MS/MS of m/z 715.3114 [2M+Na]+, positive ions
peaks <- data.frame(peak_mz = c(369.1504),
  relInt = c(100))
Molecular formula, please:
C18H20F2N4O
Which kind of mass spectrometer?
Bruker timsTOF Pro 2
CE:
40 eV
Collision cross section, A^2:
254.2
